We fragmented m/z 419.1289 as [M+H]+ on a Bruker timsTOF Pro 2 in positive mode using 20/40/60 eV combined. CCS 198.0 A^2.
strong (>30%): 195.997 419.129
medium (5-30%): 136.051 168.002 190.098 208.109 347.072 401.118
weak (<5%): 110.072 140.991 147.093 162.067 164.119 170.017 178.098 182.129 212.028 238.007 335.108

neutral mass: 418.1208
precursor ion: C20H21ClFN4O3+
fragments: 401.118 C20H19ClFN4O2+; 195.997 C9H4ClFNO+; 168.002 C8H4ClFN+
neutral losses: H2O (water) to 401.118
formula: C20H20ClFN4O3
rdbe: 12
groups: amide, benzene ring, pyrazole, aryl fluoride, aryl chloride
smiles: Cc1onc(-c2c(F)cccc2Cl)c1C(=O)Nc1cc(C2CCCOC2)nn1C
